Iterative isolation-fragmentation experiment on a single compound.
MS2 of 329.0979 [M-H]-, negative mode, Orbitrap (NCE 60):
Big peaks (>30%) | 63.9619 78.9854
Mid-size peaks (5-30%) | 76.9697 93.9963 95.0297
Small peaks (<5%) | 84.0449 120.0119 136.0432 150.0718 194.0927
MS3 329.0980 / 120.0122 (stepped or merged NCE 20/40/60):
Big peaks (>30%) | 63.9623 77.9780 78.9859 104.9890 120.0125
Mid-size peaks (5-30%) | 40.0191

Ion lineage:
C14H18FN2O4S-, minus C11H12FNO2 gives C3H6NO2S-
1. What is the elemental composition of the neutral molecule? C14H19FN2O4S
2. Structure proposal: CS(=O)(=O)N1CCCN(C(C(=O)O)c2ccc(F)cc2)CC1
